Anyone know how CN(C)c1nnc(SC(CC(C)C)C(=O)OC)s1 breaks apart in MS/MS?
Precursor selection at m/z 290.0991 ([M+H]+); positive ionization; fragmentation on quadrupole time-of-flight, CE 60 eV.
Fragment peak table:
| m/z | rel. int. |
|---|---|
| 69.045 | 7 |
| 70.053 | 5 |
| 71.061 | 40 |
| 72.999 | 10 |
| 88.022 | 100 |
| 104.040 | 6 |
| 131.982 | 8 |
| 162.016 | 12 |
